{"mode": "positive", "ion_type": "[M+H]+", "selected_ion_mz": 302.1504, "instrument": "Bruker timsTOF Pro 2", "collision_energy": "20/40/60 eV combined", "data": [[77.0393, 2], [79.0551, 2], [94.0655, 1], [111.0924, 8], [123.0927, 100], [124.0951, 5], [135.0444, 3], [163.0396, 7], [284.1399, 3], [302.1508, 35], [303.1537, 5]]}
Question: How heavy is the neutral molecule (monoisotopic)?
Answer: 301.1426
Question: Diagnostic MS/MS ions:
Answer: 77.0393 = phenyl
Question: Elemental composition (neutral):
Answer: C16H19N3O3
Question: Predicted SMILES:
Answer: c1(C)nn(C)c(C)c1CNC(=O)c1ccc(C)c(C(=O)O)c1
Question: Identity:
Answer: 2-methyl-5-{[(1,3,5-trimethyl-1H-pyrazol-4-yl)methyl]carbamoyl}benzoic acid
